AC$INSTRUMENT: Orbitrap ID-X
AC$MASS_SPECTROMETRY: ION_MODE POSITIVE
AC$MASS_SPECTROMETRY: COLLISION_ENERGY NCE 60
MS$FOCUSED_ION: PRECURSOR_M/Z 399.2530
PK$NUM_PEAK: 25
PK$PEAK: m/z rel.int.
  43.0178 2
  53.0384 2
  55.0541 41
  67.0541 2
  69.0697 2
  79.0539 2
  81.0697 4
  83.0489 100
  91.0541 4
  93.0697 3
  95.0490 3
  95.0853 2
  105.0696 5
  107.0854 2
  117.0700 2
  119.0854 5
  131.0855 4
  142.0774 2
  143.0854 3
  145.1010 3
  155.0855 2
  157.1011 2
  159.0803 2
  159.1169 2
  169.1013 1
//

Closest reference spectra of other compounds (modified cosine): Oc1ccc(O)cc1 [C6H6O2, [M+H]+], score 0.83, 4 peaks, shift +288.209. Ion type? [M+H-H2O]+. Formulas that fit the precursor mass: C25H36O5 (0.0 ppm), C20H37ClN4O3 (+2.1 ppm), C20H39F3O3S (-2.2 ppm), C18H39ClF2N4S (+2.6 ppm), C16H35F3N6OS (+4.3 ppm); 31 CHNOPSFCl formulas within 5 ppm. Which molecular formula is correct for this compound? C25H36O5. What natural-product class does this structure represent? Terpenoids > Sesquiterpenoids. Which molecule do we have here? vibsanin B. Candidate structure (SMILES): CC(C)=CC(=O)OC1C=CC(C)(CCC=C(C)C)CC=C(CO)C(=O)C=CC1(C)O. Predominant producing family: Adoxaceae.
